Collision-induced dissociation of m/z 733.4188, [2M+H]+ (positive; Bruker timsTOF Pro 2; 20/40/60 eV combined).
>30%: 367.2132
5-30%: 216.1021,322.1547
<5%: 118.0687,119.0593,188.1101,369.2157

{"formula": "C21H26N4O2", "smiles": "Cc1cc(CN(C)C)cc(NC(=O)C2CC(=O)N(C)C2c2cccnc2)c1"}
